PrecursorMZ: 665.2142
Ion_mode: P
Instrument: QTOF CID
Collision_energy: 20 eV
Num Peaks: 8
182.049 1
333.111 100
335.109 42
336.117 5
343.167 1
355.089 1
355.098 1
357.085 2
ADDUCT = [2M+H]+
FORMULA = C16H17ClN4O2
